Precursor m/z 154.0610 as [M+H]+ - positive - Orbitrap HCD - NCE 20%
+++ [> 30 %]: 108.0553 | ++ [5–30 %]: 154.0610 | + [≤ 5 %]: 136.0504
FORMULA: C6H7N3O2
NEUTRAL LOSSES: CH2O2 (formic acid (or H2O + CO)) to 108.0553
GROUPS: carboxylic acid, pyrimidine
SMILES: c1ccnc(NCC(=O)O)n1
